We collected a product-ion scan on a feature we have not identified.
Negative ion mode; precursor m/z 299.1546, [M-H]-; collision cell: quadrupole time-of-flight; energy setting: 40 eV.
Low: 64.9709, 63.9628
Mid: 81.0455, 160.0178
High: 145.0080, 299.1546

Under [M-H]-, neutral M equals 299.1546 + 1.0073 = 300.1619 Da.
21 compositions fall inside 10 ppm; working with C13H24N4O2S (-0.4 ppm; RDBE 4).
With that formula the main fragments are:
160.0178 C4H6N3O2S-, loss of C9H17N
145.0080 C4H5N2O2S-, loss of C9H18N2
81.0455 C4H5N2-, loss of C9H18N2O2S
Likely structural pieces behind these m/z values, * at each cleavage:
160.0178 *NS(=O)(=O)c1ccnn1C
145.0080 *S(=O)(=O)c1ccnn1C
81.0455 *c1ccnn1C
Final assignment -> N-[2-(3,3-dimethylpiperidin-1-yl)ethyl]-1-methyl-1H-pyrazole-5-sulfonamide, C13H24N4O2S, C1CN(CCNS(=O)(=O)c2ccnn2C)CC(C)(C)C1
